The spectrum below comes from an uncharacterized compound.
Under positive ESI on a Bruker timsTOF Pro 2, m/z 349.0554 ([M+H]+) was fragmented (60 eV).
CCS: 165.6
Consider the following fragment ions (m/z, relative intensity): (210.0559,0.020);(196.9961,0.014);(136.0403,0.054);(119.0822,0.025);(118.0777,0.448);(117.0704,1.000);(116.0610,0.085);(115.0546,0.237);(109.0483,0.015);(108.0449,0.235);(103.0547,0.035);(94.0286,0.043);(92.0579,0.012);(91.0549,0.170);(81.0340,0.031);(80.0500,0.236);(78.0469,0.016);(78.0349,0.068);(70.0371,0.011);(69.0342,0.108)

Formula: C16H17BrN2O2
Smiles: Cc1c(Br)cccc1CCNC(=O)c1ncoc1C1CC1
